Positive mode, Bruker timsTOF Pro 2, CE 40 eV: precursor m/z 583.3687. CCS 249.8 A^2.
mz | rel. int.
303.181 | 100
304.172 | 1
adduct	[2M+Na]+
formula	C14H24N4O2
